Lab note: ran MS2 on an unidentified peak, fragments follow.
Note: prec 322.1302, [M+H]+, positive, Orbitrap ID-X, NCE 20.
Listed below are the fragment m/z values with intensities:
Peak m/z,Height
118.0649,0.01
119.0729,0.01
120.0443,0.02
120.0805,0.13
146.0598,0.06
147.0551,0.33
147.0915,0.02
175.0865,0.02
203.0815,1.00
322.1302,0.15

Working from [M+H]+: M = 322.1302 - 1.0073 = 321.1229 Da.
Formula: C17H15N5O2, +1.1 ppm, RDBE 13 (one of 22 candidates at 5 ppm).
Main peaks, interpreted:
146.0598 C9H8NO+, loss of C8H8N4O
120.0805 C8H10N+, loss of C9H6N4O2
Substructures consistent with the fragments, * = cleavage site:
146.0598 *C(=O)N1CCc2ccccc21
120.0805 *N1CCc2ccccc21
We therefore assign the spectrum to O=C(Cn1nnn(-c2ccccc2)c1=O)N1CCc2ccccc21, a compound of formula C17H15N5O2.
